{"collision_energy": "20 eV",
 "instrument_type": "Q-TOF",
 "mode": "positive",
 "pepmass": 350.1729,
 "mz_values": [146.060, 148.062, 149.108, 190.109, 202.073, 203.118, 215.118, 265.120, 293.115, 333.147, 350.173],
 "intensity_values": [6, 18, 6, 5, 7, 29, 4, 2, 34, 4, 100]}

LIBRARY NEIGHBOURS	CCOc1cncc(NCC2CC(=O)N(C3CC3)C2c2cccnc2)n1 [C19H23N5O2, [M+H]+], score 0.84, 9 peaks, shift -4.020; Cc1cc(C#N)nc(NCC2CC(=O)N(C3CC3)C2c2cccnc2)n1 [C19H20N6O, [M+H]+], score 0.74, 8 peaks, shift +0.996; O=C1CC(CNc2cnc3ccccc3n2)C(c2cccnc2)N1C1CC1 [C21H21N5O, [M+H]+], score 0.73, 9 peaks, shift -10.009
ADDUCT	[M+H]+
FORMULA	C18H19N7O
FRAGMENTS	293.115 C15H13N6O+; 203.118 C12H15N2O+; 202.073 C9H8N5O+; 148.062 C6H6N5+; 146.060 C9H8NO+
SMILES	O=C1CC(CNc2nccn3cnnc23)C(c2cccnc2)N1C1CC1
